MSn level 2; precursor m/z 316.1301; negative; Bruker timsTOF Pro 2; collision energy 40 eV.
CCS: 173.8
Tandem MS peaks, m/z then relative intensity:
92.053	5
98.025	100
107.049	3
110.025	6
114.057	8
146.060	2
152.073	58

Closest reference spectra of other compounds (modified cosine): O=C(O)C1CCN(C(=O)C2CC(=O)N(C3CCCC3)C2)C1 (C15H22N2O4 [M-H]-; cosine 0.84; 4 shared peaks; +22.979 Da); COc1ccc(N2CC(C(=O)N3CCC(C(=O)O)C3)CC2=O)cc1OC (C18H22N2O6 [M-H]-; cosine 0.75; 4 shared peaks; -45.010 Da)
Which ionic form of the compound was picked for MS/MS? [M-H]-
Proposed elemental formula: C16H19N3O4
Major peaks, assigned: 152.073 C8H10NO2-; 114.057 C5H8NO2-; 98.025 C4H4NO2-
Substructures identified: carboxylic acid; amide; lactam; pyridine; pyrrolidine
SMILES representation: O=C(O)C1CCN(C(=O)C2CC(=O)N(Cc3ccccn3)C2)C1
